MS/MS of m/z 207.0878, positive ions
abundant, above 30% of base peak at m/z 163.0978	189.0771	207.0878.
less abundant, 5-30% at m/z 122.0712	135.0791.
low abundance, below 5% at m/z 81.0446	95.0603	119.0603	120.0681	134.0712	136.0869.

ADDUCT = [M+H]+
FORMULA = C9H10N4O2
FRAGMENTS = 189.0771 C9H9N4O+, 163.0978 C8H11N4+, 95.0603 C5H7N2+
RDBE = 7
SMILES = OC(=O)c1c(C)nn(C)c1-n1cccn1
INSTRUMENT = Orbitrap ID-X
COLLISION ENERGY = NCE 20
